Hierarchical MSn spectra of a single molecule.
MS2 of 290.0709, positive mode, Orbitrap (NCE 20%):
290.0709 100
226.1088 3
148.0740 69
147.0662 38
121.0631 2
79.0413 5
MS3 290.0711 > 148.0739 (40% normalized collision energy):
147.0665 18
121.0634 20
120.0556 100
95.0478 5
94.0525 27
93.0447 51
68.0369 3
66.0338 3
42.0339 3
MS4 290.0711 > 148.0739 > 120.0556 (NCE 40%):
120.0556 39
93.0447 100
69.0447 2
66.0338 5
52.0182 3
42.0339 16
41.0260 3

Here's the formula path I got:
C12H12N5O2S+ -(C5H4NO2S)-> C7H8N4+ -(CH2N)-> C6H6N3+
Ion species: [M+H]+
Top-ranked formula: C12H11N5O2S
Best-matching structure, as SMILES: Cc1cnn2cc(NS(=O)(=O)c3cccnc3)cnc12
